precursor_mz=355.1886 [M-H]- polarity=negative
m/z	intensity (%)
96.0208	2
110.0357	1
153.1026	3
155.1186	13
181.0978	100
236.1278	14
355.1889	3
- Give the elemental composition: C18H24N6O2
- What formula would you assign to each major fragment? 181.0978 C9H13N2O2-; 155.1186 C8H15N2O-; 153.1026 C8H13N2O-
- Connectivity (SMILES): C(=O)(CNC(=O)Nc1cn(Cc2ccccc2)nn1)NC1CCCCC1
- Compound: 2-{[(1-benzyl-1H-1,2,3-triazol-4-yl)carbamoyl]amino}-N-cyclohexylacetamide
- Instrument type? Bruker timsTOF Pro 2
- Energy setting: 20/40/60 eV combined
- Collision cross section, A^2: 193.5
